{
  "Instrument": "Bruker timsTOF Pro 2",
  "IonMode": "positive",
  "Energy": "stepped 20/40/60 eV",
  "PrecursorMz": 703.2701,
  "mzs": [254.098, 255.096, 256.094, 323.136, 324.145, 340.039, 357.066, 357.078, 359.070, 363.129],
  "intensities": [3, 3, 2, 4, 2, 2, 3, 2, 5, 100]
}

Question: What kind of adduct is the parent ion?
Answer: [2M+Na]+
Question: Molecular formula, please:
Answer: C17H19F3N2O2
Question: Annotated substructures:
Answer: alcohol, urea, benzene ring, piperidine, trifluoromethyl, alkyne
Question: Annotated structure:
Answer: CC1(O)CCCN(C(=O)NCC#Cc2cccc(C(F)(F)F)c2)C1
